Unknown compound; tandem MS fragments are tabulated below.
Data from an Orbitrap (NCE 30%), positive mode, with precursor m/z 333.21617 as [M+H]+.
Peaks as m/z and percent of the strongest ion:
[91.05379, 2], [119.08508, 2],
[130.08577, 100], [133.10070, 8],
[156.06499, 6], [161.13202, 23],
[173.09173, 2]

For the [M+H]+ case the neutral comes to 333.21617 - 1.0073 = 332.2089 Da.
Got 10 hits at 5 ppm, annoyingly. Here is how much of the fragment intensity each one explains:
C13H29N6O2P -0.2 ppm, 94%
C12H25FN8O2 +1.3 ppm, 94%
C19H28N2O3 -3.3 ppm, 100%
The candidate C19H28N2O3 wins on explained fragment intensity; error -3.3 ppm, RDBE 7.
Annotated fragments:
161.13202 C12H17+, loss of C7H12N2O3
156.06499 C7H10NO3+, loss of C12H19N
133.10070 C10H13+, loss of C9H16N2O3
130.08577 C6H12NO2+, loss of C13H17NO
Substructure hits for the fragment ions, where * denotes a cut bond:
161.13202 *C(CC)c1ccc(C(C)C)cc1
156.06499 *C(=O)N1CC2COCC(C1)O2
133.10070 *C(*)c1ccc(C(C)C)cc1
130.08577 *N1CC2COCC(C1)O2
Final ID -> CCC(NC(=O)N1CC2COCC(C1)O2)c1ccc(C(C)C)cc1 | C19H28N2O3
